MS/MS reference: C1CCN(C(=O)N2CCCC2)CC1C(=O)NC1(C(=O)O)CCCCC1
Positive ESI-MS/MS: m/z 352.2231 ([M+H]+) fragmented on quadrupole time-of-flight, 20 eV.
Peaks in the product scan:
Peak m/z  Rel. Int. ion
-----------------------------
352.2239  100       C18H30N3O4+
209.1294  88        C11H17N2O2+
306.2185  17        C17H28N3O2+
334.2135  16        C18H28N3O3+
253.1549  9         C13H21N2O3+
CCS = 185.5
